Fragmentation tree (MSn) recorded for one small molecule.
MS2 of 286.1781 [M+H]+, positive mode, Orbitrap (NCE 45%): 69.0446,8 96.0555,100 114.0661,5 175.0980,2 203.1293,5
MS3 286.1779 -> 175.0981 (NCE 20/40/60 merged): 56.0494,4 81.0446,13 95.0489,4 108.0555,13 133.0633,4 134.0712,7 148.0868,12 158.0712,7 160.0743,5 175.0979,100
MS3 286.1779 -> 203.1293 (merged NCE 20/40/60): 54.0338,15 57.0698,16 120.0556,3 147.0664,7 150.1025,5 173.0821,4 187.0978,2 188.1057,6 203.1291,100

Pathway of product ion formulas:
C14H20N7+ -(C5H9N3)-> C9H11N4+
C14H20N7+ -(C3H5N3)-> C11H15N4+
Q: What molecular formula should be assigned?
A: C14H19N7
Q: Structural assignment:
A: Cn1ncc(CNc2nccn3nc(C(C)(C)C)cc23)n1
